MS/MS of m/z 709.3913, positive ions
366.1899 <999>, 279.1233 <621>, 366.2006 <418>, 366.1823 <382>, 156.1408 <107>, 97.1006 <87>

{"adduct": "[2M+Na]+", "formula": "C18H25N5O2", "smiles": "CCC(C)(CNC(=O)c1cnn(-c2ccccc2)n1)N1CCOCC1", "instrument": "Bruker timsTOF Pro 2", "collision_energy": "60 eV", "ccs": "276.0"}
